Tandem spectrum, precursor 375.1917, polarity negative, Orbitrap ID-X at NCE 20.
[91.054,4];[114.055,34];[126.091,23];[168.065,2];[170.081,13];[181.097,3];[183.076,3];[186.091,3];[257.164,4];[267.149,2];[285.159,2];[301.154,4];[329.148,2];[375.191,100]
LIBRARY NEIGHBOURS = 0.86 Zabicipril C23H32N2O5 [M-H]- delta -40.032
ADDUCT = [M-H]-
FORMULA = C20H28N2O5
RDBE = 8
CLASS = Organic acids and derivatives > Carboxylic acids and derivatives > Amino acids, peptides, and analogues
GROUPS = carboxylic acid; ester; amide; secondary amine; benzene ring; pyrrolidine
SMILES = CCOC(=O)C(CCc1ccccc1)NC(C)C(=O)N1CCCC1C(=O)O
NAME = enalapril
